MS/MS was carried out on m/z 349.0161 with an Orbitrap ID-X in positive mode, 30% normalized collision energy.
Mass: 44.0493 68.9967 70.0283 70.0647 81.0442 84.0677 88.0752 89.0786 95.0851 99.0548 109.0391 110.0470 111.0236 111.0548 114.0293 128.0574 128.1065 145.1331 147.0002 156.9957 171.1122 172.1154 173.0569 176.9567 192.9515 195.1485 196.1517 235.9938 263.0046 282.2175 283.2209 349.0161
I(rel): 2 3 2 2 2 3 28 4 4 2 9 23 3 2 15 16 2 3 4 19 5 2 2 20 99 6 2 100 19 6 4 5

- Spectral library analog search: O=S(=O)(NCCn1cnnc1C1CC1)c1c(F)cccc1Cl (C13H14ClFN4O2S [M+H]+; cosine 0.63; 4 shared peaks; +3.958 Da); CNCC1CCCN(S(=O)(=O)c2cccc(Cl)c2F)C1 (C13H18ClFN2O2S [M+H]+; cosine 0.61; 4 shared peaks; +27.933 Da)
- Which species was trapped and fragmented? [M+H]+
- Monoisotopic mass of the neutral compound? 348.0095
- Formulas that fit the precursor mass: C11H10ClFN4O4S (-2.0 ppm), C18H6FN2O3P (-3.4 ppm), C12H14ClN2O4PS (-3.5 ppm), C11H7ClF2N4O5 (+4.4 ppm), C7H12ClF3O10 (+4.9 ppm); 71 CHNOPSFCl formulas within 5 ppm
- Best-fit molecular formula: C11H10ClFN4O4S
- Precursor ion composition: C11H11ClFN4O4S+
- Which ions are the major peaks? 235.9938 C8H8ClFNO2S+, 176.9567 C6H3ClFOS+, 114.0293 C3H4N3O2+, 109.0391 C5H5N2O+
- Mass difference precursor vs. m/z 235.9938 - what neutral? C3H3N3O2
- Sum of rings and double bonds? 8
- Report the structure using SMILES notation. O=C(O)c1cn(CCNS(=O)(=O)c2ccc(F)c(Cl)c2)nn1
